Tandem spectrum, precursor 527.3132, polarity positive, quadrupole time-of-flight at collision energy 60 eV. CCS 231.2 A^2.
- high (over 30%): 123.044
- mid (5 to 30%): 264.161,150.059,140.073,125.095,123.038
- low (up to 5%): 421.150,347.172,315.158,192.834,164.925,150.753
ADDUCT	[2M+H]+
NEUTRAL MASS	263.1521
PRECURSOR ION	C30H43N2O6+
FRAGMENTS	264.161 C15H22NO3+; 125.095 C8H13O+; 123.044 C7H7O2+
FORMULA	C15H21NO3
RDBE	6
GROUPS	amide, phenol, benzene ring
SMILES	C(C(=O)NCc1cc(O)cc(O)c1)C1CCCCC1
NAME	2-cyclohexyl-N-[(3,5-dihydroxyphenyl)methyl]acetamide
